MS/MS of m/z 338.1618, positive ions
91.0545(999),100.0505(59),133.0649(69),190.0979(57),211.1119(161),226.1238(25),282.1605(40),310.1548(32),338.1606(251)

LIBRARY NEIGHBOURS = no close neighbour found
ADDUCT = [M+H]+
NEUTRAL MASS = 337.1539
FORMULA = C18H19N5O2
PRECURSOR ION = C18H20N5O2+
FRAGMENTS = 211.1119 C15H15O+, 133.0649 C9H9O+, 91.0545 C7H7+
SMILES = O=C(Cn1cnnn1)NCCc1ccc(OCc2ccccc2)cc1
NAME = N-{2-[4-(benzyloxy)phenyl]ethyl}-2-(1H-1,2,3,4-tetrazol-1-yl)acetamide
INSTRUMENT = Bruker timsTOF Pro 2
COLLISION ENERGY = 20 eV
CCS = 176.8
